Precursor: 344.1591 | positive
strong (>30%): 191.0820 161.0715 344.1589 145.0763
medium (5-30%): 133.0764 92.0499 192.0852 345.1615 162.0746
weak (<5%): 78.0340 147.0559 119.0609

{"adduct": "[M+H]+", "candidate_formulas": "C19H22FN3S (-0.1 ppm), C16H20F3N3O2 (+3.1 ppm), C11H21ClF3N7 (+5.6 ppm), C13H21N5O6 (+7.7 ppm); 51 CHNOPSFCl formulas within 10 ppm", "formula": "C16H20F3N3O2", "fragments": "191.0820 C10H11N2O2+, 161.0715 C9H9N2O+, 145.0763 C9H9N2+, 133.0764 C8H9N2+, 119.0609 C7H7N2+, 92.0499 C6H6N+, 78.0340 C5H4N+", "smiles": "O=C(c1cccnc1N1CCOCC1)N1CCCC(C(F)(F)F)C1", "name": "4-{3-[3-(trifluoromethyl)piperidine-1-carbonyl]pyridin-2-yl}morpholine", "instrument": "Bruker timsTOF Pro 2", "collision_energy": "stepped 20/40/60 eV", "ccs": "173.6"}
